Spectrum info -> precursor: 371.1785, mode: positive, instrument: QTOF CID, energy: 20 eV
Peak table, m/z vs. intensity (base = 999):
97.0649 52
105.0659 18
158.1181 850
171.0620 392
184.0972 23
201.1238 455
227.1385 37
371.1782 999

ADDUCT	[M+H]+
FORMULA	C18H24F2N2O4
SMILES	c1(OC(F)F)ccc(C(C)NC(=O)N2CCOC3(CCOCC3)C2)cc1
